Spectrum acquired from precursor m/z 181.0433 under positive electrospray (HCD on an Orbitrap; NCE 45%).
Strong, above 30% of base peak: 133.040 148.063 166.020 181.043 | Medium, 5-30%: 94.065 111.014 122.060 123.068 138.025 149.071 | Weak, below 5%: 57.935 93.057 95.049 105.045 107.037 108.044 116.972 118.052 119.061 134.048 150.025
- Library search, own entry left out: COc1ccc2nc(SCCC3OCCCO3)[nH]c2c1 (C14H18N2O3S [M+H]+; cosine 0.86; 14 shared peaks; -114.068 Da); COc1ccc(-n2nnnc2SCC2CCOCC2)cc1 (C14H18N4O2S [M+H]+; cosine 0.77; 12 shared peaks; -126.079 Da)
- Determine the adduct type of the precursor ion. [M+H]+
- MolecularFormula: C8H8N2OS
- Main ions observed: 166.020 C7H6N2OS+, 150.025 C7H6N2S+, 138.025 C6H6N2S+
- What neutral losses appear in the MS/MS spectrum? CH3 (a methyl radical) to 166.020
- RDB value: 6
- Tentative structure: COc1ccc2[nH]c(=S)[nH]c2c1
